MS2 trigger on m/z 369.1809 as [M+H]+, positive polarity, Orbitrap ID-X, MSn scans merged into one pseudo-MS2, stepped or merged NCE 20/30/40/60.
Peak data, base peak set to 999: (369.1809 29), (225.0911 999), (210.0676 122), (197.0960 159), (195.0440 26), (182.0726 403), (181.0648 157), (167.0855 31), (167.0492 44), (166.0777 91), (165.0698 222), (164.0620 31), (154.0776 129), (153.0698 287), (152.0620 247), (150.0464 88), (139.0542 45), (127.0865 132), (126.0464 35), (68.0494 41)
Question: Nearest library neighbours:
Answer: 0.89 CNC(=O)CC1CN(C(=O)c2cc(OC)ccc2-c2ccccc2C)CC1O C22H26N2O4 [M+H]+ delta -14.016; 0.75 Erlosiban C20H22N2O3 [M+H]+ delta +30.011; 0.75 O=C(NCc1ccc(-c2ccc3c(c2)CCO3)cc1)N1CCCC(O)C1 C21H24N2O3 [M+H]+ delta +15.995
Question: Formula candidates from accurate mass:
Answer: C21H24N2O4 (0.0 ppm), C13H26ClFN6O3 (-0.7 ppm), C15H30Cl2N4O2 (-2.6 ppm), C14H21F5N6 (-3.2 ppm), C21H27ClF2O (+4.8 ppm); 35 CHNOPSFCl formulas within 5 ppm
Question: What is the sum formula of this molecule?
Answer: C21H24N2O4
Question: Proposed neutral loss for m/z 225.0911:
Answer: C6H12N2O2
Question: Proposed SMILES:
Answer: COc1ccc(-c2ccccc2C)c(C(=O)N2CC(O)C(CC(N)=O)C2)c1
Question: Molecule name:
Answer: rac-2-[(3R,4S)-4-hydroxy-1-{4-methoxy-2'-methyl-[1,1'-biphenyl]-2-carbonyl}pyrrolidin-3-yl]acetamide
